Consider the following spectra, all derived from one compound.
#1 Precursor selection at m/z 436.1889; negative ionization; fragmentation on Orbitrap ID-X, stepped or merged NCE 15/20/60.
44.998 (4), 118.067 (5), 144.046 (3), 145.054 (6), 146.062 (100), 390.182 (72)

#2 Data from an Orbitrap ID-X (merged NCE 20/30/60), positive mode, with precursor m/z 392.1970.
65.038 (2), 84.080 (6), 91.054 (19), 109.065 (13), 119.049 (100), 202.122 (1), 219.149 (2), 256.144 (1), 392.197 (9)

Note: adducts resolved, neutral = 391.1907 from 436.1889 as [M+HCOO]-; 391.1897 from 392.1970 as [M+H]+.
FORMULA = C23H25N3O3
FRAGMENTS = from the [M+HCOO]- precursor, 390.182 C23H24N3O3-, 146.062 C9H8NO-, 145.054 C9H7NO-, 144.046 C9H6NO-, 118.067 C8H8N-
SMILES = Cc1ccc(C(=O)N2CCC(NC(=O)Cc3ccc4c(c3)NC(=O)C4)CC2)cc1
